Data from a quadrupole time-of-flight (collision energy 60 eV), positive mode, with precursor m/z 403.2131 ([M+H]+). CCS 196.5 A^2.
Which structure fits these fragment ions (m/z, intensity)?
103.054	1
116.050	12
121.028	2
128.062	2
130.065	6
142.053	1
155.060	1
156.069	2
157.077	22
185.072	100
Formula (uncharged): C24H26N4O2
Structure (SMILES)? Cc1ccn(-c2ccc(C(=O)Nc3ccc(C(=O)N4CCC(C)CC4)cc3)cc2)n1
